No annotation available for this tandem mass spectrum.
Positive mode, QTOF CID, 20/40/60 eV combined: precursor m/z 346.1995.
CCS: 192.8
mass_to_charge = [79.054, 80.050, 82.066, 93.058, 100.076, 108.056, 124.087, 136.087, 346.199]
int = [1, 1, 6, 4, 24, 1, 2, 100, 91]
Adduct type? [M+H]+
Neutral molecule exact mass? 345.1913
Annotated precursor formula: C16H24N7O2+
For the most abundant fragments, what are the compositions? 136.087 C7H10N3+; 100.076 C5H10NO+; 82.066 C5H8N+
Interpret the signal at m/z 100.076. C5H10NO+
Name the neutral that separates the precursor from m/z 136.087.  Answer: C9H14N4O2
Peaks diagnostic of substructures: 100.076 = methylene-morpholinium
Formula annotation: C16H23N7O2
What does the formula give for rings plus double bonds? 9
Moieties: amide, tertiary amine, morpholine, pyrazole
Propose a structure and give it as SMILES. O=C(CN1CCOCC1)Nc1cnn(Cc2nnc3n2CCCC3)c1
